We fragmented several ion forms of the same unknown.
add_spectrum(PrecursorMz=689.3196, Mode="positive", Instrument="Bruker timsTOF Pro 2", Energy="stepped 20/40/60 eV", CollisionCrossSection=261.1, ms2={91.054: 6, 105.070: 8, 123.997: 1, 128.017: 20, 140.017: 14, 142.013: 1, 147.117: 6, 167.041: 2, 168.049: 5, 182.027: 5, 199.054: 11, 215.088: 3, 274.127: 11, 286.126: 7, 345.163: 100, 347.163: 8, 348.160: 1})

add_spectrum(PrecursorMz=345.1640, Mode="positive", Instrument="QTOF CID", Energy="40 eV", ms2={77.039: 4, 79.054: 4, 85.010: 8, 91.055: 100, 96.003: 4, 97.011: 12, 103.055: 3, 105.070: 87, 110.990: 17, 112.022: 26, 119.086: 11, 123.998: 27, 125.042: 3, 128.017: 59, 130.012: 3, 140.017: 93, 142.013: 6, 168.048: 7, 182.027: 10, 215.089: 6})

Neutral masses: 344.1562 from 689.3196 as [2M+H]+; 344.1567 from 345.1640 as [M+H]+.
{"formula": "C19H24N2O2S", "fragments": "from the [2M+H]+ precursor, 345.163 C19H25N2O2S+; 274.127 C16H20NOS+; 140.017 C6H6NOS+; 128.017 C5H6NOS+; 105.070 C8H9+", "smiles": "CC(=O)NCc1ccc(C(=O)NC(C)C(C)(C)c2ccccc2)s1", "name": "5-(acetamidomethyl)-N-(3-methyl-3-phenylbutan-2-yl)thiophene-2-carboxamide"}
